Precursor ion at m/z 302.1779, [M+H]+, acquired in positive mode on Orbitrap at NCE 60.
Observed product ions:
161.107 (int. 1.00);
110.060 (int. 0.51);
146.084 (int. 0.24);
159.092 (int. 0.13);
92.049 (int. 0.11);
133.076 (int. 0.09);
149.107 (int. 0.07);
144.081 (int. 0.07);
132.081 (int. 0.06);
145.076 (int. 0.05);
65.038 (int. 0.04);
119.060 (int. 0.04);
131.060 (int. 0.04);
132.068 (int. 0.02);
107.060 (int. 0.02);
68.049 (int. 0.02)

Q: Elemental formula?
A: C16H20FN5
Q: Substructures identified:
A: pyridine; pyrrolidine; pyrimidine; aryl fluoride
Q: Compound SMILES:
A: n1cnc(NCc2cccnc2N2CCCC2)c(F)c1CC
